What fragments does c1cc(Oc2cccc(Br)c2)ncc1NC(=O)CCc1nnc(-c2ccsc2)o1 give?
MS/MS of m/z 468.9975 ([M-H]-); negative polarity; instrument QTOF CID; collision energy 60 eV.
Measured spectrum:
Major (30-100%): 78.920 [Br-]. Moderate (5-30%): 82.996 [C4H3S-]	108.030	200.001	264.985	302.004	316.990 [C14H10BrN2O2-].
